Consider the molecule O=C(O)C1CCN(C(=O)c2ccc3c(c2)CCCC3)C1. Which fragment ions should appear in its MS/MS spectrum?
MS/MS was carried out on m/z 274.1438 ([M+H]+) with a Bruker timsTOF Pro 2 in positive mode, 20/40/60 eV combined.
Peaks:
91.0549 23;
115.0551 5;
116.0627 9;
129.0707 5;
131.0865 14;
159.0817 100;
274.1443 34
